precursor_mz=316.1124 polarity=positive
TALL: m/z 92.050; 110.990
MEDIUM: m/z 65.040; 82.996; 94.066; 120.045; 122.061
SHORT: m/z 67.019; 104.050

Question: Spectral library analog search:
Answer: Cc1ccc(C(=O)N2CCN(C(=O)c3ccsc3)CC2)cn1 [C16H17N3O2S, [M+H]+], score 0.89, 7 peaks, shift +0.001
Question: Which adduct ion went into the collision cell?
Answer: [M+H]+
Question: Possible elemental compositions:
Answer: C13H15F6NO (-2.1 ppm), C16H17N3O2S (+3.1 ppm), C8H22ClN7S2 (-4.9 ppm), C10H20Cl2FN5O (+7.1 ppm), C11H15F2N7S (-8.4 ppm); 48 CHNOPSFCl formulas within 10 ppm
Question: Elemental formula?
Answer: C16H17N3O2S
Question: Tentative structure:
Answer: Cc1ncccc1C(=O)N1CCN(C(=O)c2ccsc2)CC1
Question: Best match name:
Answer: 1-(2-methylpyridine-3-carbonyl)-4-(thiophene-3-carbonyl)piperazine
Question: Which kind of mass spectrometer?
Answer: Bruker timsTOF Pro 2
Question: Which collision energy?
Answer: 60 eV
Question: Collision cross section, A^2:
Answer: 174.9
